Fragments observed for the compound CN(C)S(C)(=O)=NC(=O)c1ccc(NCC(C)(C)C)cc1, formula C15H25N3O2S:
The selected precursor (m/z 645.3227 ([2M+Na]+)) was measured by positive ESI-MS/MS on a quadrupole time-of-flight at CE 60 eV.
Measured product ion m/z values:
s, 30-100%	334.156 [C15H25N3NaO2S+]
m, 5-30%	210.093	190.121
w, 0-5%	211.121
